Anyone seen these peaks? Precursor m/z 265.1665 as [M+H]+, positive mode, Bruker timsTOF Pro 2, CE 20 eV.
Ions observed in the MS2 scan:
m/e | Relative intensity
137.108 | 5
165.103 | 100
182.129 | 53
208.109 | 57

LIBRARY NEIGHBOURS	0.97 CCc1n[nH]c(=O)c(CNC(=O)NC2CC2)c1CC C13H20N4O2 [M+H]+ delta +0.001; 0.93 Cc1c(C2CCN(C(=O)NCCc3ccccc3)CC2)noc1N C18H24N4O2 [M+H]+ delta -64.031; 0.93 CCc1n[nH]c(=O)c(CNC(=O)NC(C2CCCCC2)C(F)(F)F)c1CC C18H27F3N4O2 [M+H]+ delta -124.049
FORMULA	C13H20N4O2
PRECURSOR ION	C13H21N4O2+
SMILES	C=CCNC(=O)NCc1c(CC)c(CC)n[nH]c1=O
